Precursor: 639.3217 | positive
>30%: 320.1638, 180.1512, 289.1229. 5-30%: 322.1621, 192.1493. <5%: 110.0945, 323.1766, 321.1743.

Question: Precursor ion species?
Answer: [2M+H]+
Question: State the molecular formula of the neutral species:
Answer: C16H22ClN5
Question: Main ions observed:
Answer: 320.1638 C16H23ClN5+, 192.1493 C11H18N3+, 180.1512 C10H18N3+, 110.0945 C7H12N+
Question: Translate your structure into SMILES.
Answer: CN1CCCC(CNc2ccc(Cl)cn2)C1c1cncn1C
Question: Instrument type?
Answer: Bruker timsTOF Pro 2
Question: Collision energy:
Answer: 40 eV
Question: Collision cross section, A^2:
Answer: 244.4
